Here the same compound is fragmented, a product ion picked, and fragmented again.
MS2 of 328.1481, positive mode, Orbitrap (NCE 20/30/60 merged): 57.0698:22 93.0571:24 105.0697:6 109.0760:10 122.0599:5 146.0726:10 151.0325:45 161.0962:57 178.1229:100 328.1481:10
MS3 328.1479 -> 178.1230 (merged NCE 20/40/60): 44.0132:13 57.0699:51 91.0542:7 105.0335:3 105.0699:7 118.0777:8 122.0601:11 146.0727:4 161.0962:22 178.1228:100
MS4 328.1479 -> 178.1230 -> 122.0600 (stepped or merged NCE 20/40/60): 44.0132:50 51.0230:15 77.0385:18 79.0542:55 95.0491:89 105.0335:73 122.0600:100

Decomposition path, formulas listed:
C18H22N3OS+ -(C7H6N2S)-> C11H16NO+ -(C4H8)-> C7H8NO+
{"adduct": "[M+H]+", "formula": "C18H21N3OS", "smiles": "CC(C)(C)c1ccc(C(=O)NC(=S)Nc2ccc(N)cc2)cc1", "name": "Tenovin-3"}
